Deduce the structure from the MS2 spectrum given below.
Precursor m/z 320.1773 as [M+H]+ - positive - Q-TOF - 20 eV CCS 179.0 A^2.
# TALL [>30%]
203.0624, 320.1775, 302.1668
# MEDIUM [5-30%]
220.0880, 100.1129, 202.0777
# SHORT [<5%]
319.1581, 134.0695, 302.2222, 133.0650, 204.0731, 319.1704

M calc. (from [M+H]+): 320.1773 - 1.0073 = 319.1700 Da
Accurate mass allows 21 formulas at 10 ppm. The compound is C17H22FN3O2 (+1.3 ppm, 8 rings plus double bonds).
Given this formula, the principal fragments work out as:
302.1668 C17H21FN3O+, loss of water (H2O)
220.0880 C11H11FN3O+, loss of C6H12O
203.0624 C11H8FN2O+, loss of C6H15NO
202.0777 C11H9FN3+, loss of C6H14O2
100.1129 C6H14N+, loss of C11H9FN2O2
Pieces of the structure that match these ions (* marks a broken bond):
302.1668 *CC(NC(=O)c1nn(-c2ccc(F)cc2)cc1C)C(C)(C)C
220.0880 *NC(=O)c1nn(-c2ccc(F)cc2)cc1C
203.0624 *C(=O)c1nn(-c2ccc(F)cc2)cc1C
100.1129 *CC(N*)C(C)(C)C
With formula C17H22FN3O2, the structure that explains the spectrum is Cc1cn(-c2ccc(F)cc2)nc1C(=O)NC(CO)C(C)(C)C.
